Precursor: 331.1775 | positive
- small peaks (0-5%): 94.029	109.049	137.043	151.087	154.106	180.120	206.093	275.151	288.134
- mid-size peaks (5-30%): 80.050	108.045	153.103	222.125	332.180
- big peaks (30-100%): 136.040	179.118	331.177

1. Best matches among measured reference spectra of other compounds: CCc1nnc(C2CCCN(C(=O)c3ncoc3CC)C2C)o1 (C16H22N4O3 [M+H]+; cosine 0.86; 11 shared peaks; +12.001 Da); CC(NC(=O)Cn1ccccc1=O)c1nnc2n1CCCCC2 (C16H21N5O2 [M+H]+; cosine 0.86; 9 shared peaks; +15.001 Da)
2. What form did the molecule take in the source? [M+H]+
3. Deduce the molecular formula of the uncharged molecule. C17H22N4O3
4. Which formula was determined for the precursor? C17H23N4O3+
5. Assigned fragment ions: 222.125 C11H16N3O2+; 179.118 C10H15N2O+; 153.103 C8H13N2O+; 136.040 C7H6NO2+; 108.045 C6H6NO+; 80.050 C5H6N+
6. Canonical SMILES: CCc1nnc(C2CCCN(C(=O)c3ncoc3C3CC3)C2C)o1
7. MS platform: Bruker timsTOF Pro 2
8. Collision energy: stepped 20/40/60 eV
9. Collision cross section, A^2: 178.0
